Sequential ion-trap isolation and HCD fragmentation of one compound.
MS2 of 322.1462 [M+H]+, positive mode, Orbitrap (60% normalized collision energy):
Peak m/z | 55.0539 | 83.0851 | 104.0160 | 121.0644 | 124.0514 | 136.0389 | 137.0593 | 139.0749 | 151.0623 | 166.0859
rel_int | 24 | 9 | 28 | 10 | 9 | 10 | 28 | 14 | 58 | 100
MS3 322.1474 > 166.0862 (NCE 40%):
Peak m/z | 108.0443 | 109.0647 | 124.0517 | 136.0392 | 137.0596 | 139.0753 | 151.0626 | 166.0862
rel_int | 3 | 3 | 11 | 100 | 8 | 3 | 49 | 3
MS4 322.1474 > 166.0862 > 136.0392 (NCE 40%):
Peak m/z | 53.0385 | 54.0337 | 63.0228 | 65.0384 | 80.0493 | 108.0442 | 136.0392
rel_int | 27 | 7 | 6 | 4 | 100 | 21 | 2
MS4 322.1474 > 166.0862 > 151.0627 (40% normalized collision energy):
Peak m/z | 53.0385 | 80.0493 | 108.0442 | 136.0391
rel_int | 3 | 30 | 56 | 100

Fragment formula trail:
C17H24NO3S+ -(C8H12OS)-> C9H12NO2+ -(C2H6)-> C7H6NO2+
C17H24NO3S+ -(C8H12OS)-> C9H12NO2+ -(CH3)-> C8H9NO2+
formula: C17H23NO3S
smiles: COc1ccc(OC)c(C2SCC(=O)N2C2CCCCC2)c1
